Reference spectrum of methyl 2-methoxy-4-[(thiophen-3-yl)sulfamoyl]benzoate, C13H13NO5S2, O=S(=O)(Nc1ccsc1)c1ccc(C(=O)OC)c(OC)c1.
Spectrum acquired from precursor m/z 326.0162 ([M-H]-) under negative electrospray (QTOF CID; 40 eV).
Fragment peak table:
[98.0061, 100] = C4H4NS-; [202.0326, 97]; [188.0174, 83]; [252.9864, 79] = C10H7NO3S2-; [189.0240, 67] = C7H9O4S-; [247.0290, 44]; [277.9573, 42] = C11H4NO4S2-; [246.0226, 39]
Ion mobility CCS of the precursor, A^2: 183.6
